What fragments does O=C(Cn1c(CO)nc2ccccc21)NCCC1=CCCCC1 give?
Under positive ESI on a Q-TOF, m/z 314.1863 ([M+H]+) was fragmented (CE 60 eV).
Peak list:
#m/z (Th);Int.;label
67.056;37;C5H7+
77.040;134;C6H5+
79.055;181;C6H7+
81.071;123;C6H9+
91.055;129;C7H7+
92.050;207;C6H6N+
95.087;34;C7H11+
104.050;116;C7H6N+
105.071;39;C8H9+
109.102;35;C8H13+
119.061;255;C7H7N2+
124.113;40;C8H14N+
131.061;1000;C8H7N2+
133.076;174;C8H9N2+
143.061;114;C9H7N2+
145.077;556;C9H9N2+
147.056;128;C8H7N2O+
161.072;135;C9H9N2O+
188.083;99;C10H10N3O+
209.108;35;
